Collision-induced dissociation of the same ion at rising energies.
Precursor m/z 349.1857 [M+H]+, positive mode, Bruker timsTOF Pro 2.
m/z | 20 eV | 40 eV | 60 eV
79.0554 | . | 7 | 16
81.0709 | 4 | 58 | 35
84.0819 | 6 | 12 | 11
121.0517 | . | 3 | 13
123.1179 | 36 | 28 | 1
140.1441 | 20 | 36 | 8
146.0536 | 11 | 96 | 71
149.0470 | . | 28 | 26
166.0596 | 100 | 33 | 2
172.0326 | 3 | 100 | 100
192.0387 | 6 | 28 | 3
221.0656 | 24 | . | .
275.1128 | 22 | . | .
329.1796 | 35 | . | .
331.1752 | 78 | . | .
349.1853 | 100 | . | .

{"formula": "C15H23F3N4O2", "smiles": "CC(C)CC1(CO)CCCN1C(=O)Nc1cn(C)nc1C(F)(F)F"}
